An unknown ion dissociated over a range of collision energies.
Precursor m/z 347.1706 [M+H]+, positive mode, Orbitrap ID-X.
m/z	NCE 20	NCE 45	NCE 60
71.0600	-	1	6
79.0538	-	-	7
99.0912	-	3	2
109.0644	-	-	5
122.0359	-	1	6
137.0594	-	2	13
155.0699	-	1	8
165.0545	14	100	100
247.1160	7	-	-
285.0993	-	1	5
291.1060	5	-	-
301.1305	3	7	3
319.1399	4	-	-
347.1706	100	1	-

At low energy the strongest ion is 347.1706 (C17H23N4O4+), but at high energy 165.0545 (C9H9O3+) outgrows it.
Main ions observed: 165.0545 C9H9O3+; 137.0594 C8H9O2+. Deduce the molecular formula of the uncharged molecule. C17H22N4O4. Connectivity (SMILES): CCOc1ncc(NC(=O)c2ccc(OC)c(OC)c2)c(N(C)C)n1.
